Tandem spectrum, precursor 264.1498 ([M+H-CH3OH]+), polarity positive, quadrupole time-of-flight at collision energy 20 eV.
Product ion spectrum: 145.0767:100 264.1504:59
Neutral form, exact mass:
295.1685
Which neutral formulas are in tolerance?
C18H21N3O (+0.9 ppm), C10H25N5O3S (+3.1 ppm), C14H27ClFNO2 (-9.1 ppm); 15 CHNOPSFCl formulas within 10 ppm
Top-ranked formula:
C18H21N3O
Which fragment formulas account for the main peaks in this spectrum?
145.0767 C9H9N2+
Putative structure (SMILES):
COC(C)c1cccc(NCc2cn3c(C)cccc3n2)c1
